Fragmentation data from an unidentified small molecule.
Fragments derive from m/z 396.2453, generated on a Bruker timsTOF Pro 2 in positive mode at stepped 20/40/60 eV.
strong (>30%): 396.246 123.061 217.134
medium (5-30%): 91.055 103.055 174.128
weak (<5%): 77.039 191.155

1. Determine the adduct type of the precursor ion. [M+H]+
2. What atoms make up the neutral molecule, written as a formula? C24H30FN3O
3. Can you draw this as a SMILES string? CC(c1ccccc1F)N(C(=O)NC1CCN(Cc2ccccc2)CC1)C1CC1
